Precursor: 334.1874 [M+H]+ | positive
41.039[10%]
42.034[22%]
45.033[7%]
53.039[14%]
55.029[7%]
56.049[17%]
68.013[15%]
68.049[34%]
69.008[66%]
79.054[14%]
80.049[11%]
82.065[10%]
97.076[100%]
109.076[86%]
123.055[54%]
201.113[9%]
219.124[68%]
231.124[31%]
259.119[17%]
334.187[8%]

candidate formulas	C16H23N5O3 (+0.1 ppm), C16H31NO2S2 (+1.5 ppm), C12H27F3N3O2P (+2.5 ppm), C14H28N3O4P (-4.9 ppm); 13 CHNOPSFCl formulas within 5 ppm
formula	C16H23N5O3
smiles	CCc1cc(=O)n(CC(=O)NCCOC)c(-n2nc(C)cc2C)n1
name	2-(2-(3,5-dimethyl-1H-pyrazol-1-yl)-4-ethyl-6-oxopyrimidin-1(6H)-yl)-N-(2-methoxyethyl)acetamide
instrument	Orbitrap ID-X, MSn scans merged into one pseudo-MS2
collision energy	stepped or merged NCE 20/30/40/45/60
